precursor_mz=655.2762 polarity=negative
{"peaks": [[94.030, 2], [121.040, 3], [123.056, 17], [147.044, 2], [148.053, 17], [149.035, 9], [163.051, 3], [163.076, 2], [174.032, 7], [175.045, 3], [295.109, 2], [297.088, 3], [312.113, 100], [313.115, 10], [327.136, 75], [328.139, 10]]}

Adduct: [2M-H]-
Formula: C18H20N2O4
Fragments: 327.136 C18H19N2O4-; 297.088 C16H13N2O4-; 163.051 C8H7N2O2-; 149.035 C7H5N2O2-; 123.056 C6H7N2O-; 121.040 C6H5N2O-
Smiles: COc1ccc(OC)c(C2CC2C(=O)NCc2cc(=O)cc[nH]2)c1
Name: 2-(2,5-dimethoxyphenyl)-N-[(4-oxo-1,4-dihydropyridin-2-yl)methyl]cyclopropane-1-carboxamide
Instrument: Bruker timsTOF Pro 2
Collision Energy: 60 eV
Ccs: 250.6
